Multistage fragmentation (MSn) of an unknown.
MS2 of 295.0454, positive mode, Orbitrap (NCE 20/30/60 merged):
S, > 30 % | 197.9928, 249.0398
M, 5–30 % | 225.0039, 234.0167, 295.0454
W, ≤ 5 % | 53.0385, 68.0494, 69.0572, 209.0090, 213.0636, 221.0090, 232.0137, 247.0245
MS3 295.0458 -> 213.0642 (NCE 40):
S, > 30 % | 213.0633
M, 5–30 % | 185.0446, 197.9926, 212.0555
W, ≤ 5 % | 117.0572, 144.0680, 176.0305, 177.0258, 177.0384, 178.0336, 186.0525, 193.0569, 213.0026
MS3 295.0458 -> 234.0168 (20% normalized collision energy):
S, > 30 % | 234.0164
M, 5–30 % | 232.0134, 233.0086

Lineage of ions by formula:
C11H11ClF3N2O2+ -(CH3ClO2)-> C10H8F3N2+
C11H11ClF3N2O2+ -(C2H5O2)-> C9H6ClF3N2+
How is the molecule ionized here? [M+H]+. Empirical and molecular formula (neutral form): C11H10ClF3N2O2. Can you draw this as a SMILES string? O=C(O)C1CCCN1c1ncc(C(F)(F)F)cc1Cl.
